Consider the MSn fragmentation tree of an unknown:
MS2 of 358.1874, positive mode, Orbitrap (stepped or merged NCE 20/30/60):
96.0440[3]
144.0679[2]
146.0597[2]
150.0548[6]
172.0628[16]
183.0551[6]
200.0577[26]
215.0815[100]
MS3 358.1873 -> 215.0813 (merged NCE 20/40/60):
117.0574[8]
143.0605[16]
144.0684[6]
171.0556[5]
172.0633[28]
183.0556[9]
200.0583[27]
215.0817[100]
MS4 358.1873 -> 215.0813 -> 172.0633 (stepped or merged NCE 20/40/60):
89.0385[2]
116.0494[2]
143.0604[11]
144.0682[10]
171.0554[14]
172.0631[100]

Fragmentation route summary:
C18H24N5O3+ -(C6H13N3O)-> C12H11N2O2+ -(C2H3O)-> C10H8N2O+
Adduct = [M+H]+
Formula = C18H23N5O3
Smiles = COc1ccccc1-n1ncc(C(=O)N2CCN(CC(N)=O)CC2)c1C
Name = 2-{4-[1-(2-methoxyphenyl)-5-methyl-1H-pyrazole-4-carbonyl]piperazin-1-yl}acetamide
